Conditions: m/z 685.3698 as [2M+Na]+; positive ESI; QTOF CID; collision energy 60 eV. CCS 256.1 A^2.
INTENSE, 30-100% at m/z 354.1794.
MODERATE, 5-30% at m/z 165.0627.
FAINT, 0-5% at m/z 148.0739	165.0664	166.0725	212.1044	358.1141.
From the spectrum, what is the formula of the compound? C18H25N3O3
Formula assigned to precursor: C36H50N6NaO6+
What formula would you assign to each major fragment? 354.1794 C18H25N3NaO3+, 165.0664 C8H9N2O2+, 165.0627 C6H10N2NaO2+
Structure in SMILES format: CC(NC(=O)N1CC2COCC2(c2ccccc2)C1)C(=O)N(C)C
